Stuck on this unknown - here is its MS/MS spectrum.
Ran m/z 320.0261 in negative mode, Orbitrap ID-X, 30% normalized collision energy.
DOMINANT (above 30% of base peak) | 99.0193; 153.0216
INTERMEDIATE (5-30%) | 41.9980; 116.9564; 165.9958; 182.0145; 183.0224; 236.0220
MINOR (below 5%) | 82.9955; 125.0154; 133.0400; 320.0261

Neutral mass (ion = [M-H]-): 320.0261 + 1.0073 = 321.0334 Da.
Elemental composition C14H12ClN3O2S (-1.6 ppm, RDBE 10), picked from 39 formulas within 5 ppm.
Annotated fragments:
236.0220 C10H7ClN3O2-, loss of C4H4S
165.9958 C7H4NO2S-, loss of C7H7ClN2
153.0216 C7H6ClN2-, loss of C7H5NO2S
99.0193 C3H3N2O2-, loss of C11H8ClNS
41.9980 CNO-, loss of C13H11ClN2OS; cyanate
Cleaved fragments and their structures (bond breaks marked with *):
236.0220 *C(=O)NCC(=O)NN=Cc1cccc(Cl)c1
165.9958 *C(=O)CNC(=O)c1cccs1
153.0216 *NN=Cc1cccc(Cl)c1
99.0193 *NC(=O)CNC(*)=O
The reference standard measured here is N-{2-[2-(3-chlorobenzylidene)hydrazino]-2-oxoethyl}-2-thiophenecarboxamide, C14H12ClN3O2S, O=C(CNC(=O)c1cccs1)NN=Cc1cccc(Cl)c1.
Remember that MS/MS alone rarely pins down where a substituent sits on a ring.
